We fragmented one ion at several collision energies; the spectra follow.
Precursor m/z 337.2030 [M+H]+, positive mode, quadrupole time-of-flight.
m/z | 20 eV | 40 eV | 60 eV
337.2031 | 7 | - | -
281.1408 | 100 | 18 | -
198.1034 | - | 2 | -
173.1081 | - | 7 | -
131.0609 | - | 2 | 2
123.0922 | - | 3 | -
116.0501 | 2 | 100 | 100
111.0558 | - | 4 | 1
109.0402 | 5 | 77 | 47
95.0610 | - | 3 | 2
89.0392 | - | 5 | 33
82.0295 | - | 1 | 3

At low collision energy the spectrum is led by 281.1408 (C16H17N4O+); at high energy, 116.0501 (C8H6N+) takes over.
Q: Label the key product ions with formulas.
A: 281.1408 C16H17N4O+; 116.0501 C8H6N+; 109.0402 C5H5N2O+; 89.0392 C7H5+
Q: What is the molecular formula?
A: C20H24N4O
Q: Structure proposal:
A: c1c(C#N)cccc1CN(CC=C)C(=O)c1cn(C(C)(C)C)nc1C
Q: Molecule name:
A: 1-tert-butyl-N-[(3-cyanophenyl)methyl]-3-methyl-N-(prop-2-en-1-yl)-1H-pyrazole-4-carboxamide
